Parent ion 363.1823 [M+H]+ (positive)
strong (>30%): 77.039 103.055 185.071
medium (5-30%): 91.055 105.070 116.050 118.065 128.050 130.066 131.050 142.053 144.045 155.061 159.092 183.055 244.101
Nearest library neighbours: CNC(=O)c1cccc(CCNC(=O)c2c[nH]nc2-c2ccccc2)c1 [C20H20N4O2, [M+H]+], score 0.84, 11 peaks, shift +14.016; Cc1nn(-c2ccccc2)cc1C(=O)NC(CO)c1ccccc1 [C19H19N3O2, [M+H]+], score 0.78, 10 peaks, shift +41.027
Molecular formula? C21H22N4O2
Key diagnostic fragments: 91.055 = benzyl/tropylium; 77.039 = phenyl
Contained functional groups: amide, benzene ring, pyrazole
Structure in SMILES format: CNC(=O)c1cccc(CCNC(=O)c2cn(C)nc2-c2ccccc2)c1
Instrument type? Bruker timsTOF Pro 2
Collision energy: 60 eV
CCS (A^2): 181.9
